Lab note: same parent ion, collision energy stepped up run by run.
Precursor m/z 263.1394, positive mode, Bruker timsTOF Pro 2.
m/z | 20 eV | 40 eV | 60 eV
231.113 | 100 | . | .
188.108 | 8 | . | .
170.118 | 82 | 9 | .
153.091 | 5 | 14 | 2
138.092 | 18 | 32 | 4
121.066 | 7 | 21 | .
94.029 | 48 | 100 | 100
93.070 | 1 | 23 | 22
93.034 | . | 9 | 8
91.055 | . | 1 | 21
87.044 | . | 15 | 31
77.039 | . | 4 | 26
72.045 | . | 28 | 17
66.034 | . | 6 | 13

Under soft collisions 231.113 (C13H15N2O2+) leads; under hard collisions 94.029 (C5H4NO+) leads.
Adduct	[M+H]+
Fragments	231.113 C13H15N2O2+; 170.118 C9H16NO2+; 153.091 C9H13O2+; 138.092 C8H12NO+; 121.066 C8H9O+; 94.029 C5H4NO+; 93.070 C7H9+; 91.055 C7H7+
Formula	C14H18N2O3
Smiles	COC(=O)C1C2CCC(C2)C1NC(=O)c1ccc[nH]1
